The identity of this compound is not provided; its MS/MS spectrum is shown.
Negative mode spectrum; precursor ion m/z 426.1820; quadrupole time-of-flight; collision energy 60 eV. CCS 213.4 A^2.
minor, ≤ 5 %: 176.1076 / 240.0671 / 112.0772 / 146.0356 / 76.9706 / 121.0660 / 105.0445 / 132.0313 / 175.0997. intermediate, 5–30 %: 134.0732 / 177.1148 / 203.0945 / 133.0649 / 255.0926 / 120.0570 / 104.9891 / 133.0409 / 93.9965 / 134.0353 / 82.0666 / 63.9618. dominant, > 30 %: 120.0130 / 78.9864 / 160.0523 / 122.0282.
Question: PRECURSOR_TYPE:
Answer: [M-H]-
Question: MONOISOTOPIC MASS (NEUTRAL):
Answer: 427.1889
Question: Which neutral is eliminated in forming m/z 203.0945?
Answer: C8H17NO4S
Question: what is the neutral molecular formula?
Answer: C18H29N5O5S
Question: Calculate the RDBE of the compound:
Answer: 7
Question: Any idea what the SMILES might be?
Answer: COCCC1COCCN1C(=O)Nc1ccc(N2CCN(S(C)(=O)=O)CC2)nc1
